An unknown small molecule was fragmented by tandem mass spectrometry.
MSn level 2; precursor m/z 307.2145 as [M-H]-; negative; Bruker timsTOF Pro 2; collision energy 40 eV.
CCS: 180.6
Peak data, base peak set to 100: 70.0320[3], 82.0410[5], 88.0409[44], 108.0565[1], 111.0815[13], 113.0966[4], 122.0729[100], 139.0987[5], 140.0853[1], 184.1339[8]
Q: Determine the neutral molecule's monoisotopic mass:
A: 308.2212
Q: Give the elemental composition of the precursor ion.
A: C16H27N4O2-
Q: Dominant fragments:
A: 122.0729 C6H8N3-; 111.0815 C7H11O-; 88.0409 C3H6NO2-
Q: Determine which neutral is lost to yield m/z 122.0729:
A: C10H19NO2
Q: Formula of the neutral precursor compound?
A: C16H28N4O2
Q: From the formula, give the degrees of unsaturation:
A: 5
Q: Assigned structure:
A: CCC(NC(=O)C(C)OC1CCCCCC1)c1nc(C)n[nH]1
